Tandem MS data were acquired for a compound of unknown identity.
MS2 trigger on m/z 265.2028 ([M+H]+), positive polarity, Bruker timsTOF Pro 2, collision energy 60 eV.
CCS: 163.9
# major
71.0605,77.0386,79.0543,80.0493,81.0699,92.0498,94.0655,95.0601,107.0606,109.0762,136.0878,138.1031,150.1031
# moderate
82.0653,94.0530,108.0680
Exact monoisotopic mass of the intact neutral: 264.1950. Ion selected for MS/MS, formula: C14H25N4O+. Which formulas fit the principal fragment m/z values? 138.1031 C7H12N3+, 80.0493 C5H6N+, 79.0543 C6H7+. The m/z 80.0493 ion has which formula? C5H6N+. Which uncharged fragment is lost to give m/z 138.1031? C7H13NO. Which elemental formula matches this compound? C14H24N4O. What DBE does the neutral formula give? 5. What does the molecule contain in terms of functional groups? alcohol; secondary amine; aniline nitrogen; pyrimidine. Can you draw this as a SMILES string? OCC1(NCc2cc(C)nc(N(C)C)n2)CCCC1.
